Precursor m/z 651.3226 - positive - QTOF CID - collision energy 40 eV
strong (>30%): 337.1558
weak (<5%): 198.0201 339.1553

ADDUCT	[2M+Na]+
FORMULA	C15H26N2O3S
FRAGMENTS	337.1558 C15H26N2NaO3S+
RDBE	4
SMILES	CC1CN(C(=O)NCC2CCCS2(=O)=O)C2CCCCC12
